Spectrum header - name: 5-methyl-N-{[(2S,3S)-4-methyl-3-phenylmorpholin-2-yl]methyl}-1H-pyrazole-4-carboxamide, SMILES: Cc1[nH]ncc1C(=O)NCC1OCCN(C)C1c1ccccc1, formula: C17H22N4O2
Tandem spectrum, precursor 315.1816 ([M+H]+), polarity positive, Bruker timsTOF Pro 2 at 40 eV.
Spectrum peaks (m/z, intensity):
Big peaks:
109.0403
Mid-size peaks:
99.0690; 144.0816; 178.1236; 190.1234
Small peaks:
91.0555; 117.0707; 145.0892; 146.0968; 147.1049; 158.0970
